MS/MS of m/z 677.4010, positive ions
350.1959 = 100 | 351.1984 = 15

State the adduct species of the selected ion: [2M+Na]+. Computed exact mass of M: 327.2059. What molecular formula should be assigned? C18H25N5O. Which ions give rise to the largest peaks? 350.1959 C18H25N5NaO+. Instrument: Bruker timsTOF Pro 2. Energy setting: 60 eV. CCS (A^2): 288.2.
